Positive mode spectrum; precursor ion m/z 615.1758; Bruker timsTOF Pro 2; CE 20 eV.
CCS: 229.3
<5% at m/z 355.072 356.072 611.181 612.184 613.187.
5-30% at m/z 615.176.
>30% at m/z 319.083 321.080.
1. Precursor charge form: [2M+Na]+
2. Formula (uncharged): C14H17ClN2O3
3. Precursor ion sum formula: C28H34Cl2N4NaO6+
